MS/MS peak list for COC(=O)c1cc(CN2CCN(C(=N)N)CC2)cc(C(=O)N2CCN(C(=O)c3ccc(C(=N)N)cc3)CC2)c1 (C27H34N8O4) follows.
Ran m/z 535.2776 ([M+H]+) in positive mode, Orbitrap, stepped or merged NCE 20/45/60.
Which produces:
#	Mass	RA	Annotation
1	56.049	2	C3H6N+
2	84.068	6	C4H8N2+
3	85.076	5	C4H9N2+
4	86.071	4	C3H8N3+
5	119.049	12	C8H7O+
6	119.060	6	C7H7N2+
7	147.055	38	C8H7N2O+
8	149.060	3	C9H9O2+
9	162.055	3	C9H8NO2+
10	177.055	100	C10H9O3+
11	192.066	5	C10H10NO3+
12	232.098	2	C13H14NO3+
13	261.124	9	C14H17N2O3+
14	493.258	5
15	535.277	11	C27H35N8O4+
